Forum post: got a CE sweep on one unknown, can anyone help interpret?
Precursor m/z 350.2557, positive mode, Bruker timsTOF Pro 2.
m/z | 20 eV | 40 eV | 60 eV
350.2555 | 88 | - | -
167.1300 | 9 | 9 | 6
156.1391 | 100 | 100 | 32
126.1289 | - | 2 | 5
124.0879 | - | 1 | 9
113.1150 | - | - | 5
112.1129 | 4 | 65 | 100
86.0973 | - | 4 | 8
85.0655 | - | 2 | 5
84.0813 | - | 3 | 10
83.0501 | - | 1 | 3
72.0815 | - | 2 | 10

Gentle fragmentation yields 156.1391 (C9H18NO+) as the main ion, while stronger fragmentation makes 112.1129 (C7H14N+) the main ion.
{"adduct": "[M+H]+", "fragments": "156.1391 C9H18NO+, 112.1129 C7H14N+, 84.0813 C5H10N+", "formula": "C18H31N5O2", "smiles": "CC(C)C(NC1CCOCC1)C(=O)N1CCN(c2cnn(C)c2)CC1"}
